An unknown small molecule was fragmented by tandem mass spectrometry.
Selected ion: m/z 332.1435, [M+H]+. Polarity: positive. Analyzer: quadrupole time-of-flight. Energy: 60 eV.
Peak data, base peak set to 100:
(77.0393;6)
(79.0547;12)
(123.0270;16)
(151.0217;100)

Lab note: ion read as [M+H]+, so M = 332.1435 - 1.0073 = 331.1362 Da.
Of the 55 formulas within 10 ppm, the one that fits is C17H21N3O2S (+2.3 ppm, RDBE 9).
With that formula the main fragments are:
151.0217 C8H7OS+, loss of C9H15N3O
123.0270 C7H7S+, loss of C10H15N3O2
Possible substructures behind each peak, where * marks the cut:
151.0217 *C(=O)c1cc2c(s1)CCC2
123.0270 *c1cc2c(s1)CCC2
What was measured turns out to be CC(C)c1nc(C2CCCN2C(=O)c2cc3c(s2)CCC3)no1, i.e. C17H21N3O2S.
